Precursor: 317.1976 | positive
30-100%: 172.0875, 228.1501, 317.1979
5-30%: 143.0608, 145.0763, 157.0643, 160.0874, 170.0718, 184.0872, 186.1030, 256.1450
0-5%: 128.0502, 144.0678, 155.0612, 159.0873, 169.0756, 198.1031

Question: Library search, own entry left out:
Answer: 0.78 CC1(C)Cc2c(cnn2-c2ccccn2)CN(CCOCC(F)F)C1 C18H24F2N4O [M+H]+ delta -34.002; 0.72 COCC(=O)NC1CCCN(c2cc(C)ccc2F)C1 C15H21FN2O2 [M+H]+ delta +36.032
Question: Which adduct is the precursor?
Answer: [M+H]+
Question: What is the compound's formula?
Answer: C17H24N4O2
Question: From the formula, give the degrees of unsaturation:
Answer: 8
Question: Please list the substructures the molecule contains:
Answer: amide; alcohol; benzene ring; pyrimidine
Question: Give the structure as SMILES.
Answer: Cc1cccc2ncnc(NC(CC(C)C)C(=O)NCCO)c12
Question: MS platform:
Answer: Bruker timsTOF Pro 2
Question: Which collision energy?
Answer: 20/40/60 eV combined
Question: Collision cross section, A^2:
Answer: 179.2
